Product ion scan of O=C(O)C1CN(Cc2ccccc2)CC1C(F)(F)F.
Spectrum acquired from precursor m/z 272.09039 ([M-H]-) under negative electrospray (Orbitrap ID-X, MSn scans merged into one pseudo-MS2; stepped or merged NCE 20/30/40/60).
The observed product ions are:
s [above 30% of base peak]: 69.01412, 89.02037 [C4H3F2-], 168.08164 [C12H10N-], 184.07651 [C12H10NO-], 252.08318 [C13H12F2NO2-], 272.08938 [C13H13F3NO2-]
m [5-30%]: 49.00791, 112.02039, 118.06566 [C8H8N-], 133.00992, 156.08164 [C11H10N-], 188.08732 [C12H11FN-], 204.08197 [C12H11FNO-]
w [below 5%]: 85.00919, 91.05519 [C7H7-], 232.07688 [C13H11FNO2-]
